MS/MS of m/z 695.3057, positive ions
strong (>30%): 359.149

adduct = [2M+Na]+
neutral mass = 336.1586
formula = C19H20N4O2
precursor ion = C38H40N8NaO4+
fragments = 359.149 C19H20N4NaO2+
instrument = Bruker timsTOF Pro 2
collision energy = stepped 20/40/60 eV
ccs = 256.4
